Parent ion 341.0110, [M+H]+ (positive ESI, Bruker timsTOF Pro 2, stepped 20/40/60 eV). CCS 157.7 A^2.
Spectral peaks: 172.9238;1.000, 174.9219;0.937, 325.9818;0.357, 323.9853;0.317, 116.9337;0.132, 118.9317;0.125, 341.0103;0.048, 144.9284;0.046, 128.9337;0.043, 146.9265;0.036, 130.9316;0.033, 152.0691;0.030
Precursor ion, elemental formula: C11H13BrF3N2O2+. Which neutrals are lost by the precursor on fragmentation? H3N (ammonia) to 323.9853. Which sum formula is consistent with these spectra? C11H12BrF3N2O2. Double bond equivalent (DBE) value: 5. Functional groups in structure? amide; primary amine; piperidine; furan; trifluoromethyl; aryl bromide. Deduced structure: c1coc(C(=O)N2CC(N)CCC2C(F)(F)F)c1Br.
